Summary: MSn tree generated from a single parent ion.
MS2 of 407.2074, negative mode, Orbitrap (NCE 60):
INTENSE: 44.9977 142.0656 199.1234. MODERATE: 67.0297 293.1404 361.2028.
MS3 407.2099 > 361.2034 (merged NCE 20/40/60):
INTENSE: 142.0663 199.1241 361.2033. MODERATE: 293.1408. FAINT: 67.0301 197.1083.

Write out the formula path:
C23H27N4O3- -(CH2O2)-> C22H25N4O-
adduct: [M+HCOO]-
formula: C22H26N4O
smiles: O=C(c1ccnn1C1CCCC1)N1CCC(c2c[nH]c3ccccc23)CC1
